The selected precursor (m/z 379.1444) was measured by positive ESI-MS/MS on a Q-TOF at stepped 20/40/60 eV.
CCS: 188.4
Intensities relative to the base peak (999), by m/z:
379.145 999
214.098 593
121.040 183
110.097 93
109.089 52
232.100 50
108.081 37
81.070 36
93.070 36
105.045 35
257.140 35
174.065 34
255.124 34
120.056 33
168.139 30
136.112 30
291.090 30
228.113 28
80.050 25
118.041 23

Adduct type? [M+H]+
What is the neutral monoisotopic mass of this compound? 378.1362
Which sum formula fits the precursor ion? C17H23N4O4S+
Which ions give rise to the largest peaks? 232.100 C10H18NO3S+; 214.098 C12H12N3O+; 110.097 C7H12N+; 109.089 C7H11N+; 108.081 C7H10N+
Precursor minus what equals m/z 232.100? C7H5N3O
Formula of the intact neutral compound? C17H22N4O4S
How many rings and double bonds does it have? 9
Deduced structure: S(=O)(=O)(CCOC)N1CC2CCCC2(c2nc(-c3cccnc3)no2)C1
